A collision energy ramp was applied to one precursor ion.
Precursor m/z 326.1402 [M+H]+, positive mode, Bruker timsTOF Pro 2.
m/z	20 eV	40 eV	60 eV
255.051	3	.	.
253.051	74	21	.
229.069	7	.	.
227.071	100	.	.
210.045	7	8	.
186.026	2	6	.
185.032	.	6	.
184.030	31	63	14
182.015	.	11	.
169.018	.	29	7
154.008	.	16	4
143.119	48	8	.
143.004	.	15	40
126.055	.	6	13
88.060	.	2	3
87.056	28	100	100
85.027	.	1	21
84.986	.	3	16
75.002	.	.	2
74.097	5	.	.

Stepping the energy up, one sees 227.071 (C7H11N6OS+) lose its lead to 87.056 (C3H7N2O+).
FRAGMENTS	253.051 C8H9N6O2S+, 227.071 C7H11N6OS+, 184.030 C5H6N5OS+, 182.015 C5H4N5OS+, 143.119 C7H15N2O+, 87.056 C3H7N2O+
FORMULA	C12H19N7O2S
SMILES	Cc1nn2c(SCCNC(=O)NC(C)(C)C)nnc2nc1O
